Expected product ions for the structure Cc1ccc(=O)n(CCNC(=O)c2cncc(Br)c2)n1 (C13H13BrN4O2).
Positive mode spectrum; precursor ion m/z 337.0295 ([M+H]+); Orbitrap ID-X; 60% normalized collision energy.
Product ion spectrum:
111.0551,25[C5H7N2O+] 137.0708,27[C7H9N2O+] 155.9441,21[C5H3BrN+] 173.9548,32 183.9391,100[C6H3BrNO+] 189.0658,6 226.9814,40[C8H8BrN2O+]
